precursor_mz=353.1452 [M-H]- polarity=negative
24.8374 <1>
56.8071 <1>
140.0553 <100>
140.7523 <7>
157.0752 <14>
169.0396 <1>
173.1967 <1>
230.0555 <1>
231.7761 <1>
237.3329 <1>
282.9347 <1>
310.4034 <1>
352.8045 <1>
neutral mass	354.1514
formula	C19H22N4OS
precursor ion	C19H21N4OS-
groups	amide; benzene ring; pyrazole; thiazole
smiles	Cn1nccc1-c1ccc(CNC(=O)c2cnc(C(C)(C)C)s2)cc1
instrument	Bruker timsTOF Pro 2
collision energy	40 eV
ccs	210.5
